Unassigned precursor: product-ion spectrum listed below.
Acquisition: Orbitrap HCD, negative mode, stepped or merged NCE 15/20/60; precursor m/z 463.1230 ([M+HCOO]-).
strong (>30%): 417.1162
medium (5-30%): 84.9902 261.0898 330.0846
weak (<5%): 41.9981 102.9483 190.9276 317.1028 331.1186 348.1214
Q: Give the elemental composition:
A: C20H17F3N4O3
Q: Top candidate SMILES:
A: O=C(NCCO)c1cccc(-c2cc(Nc3ccc(OC(F)(F)F)cc3)ncn2)c1
Q: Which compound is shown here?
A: GNF-5
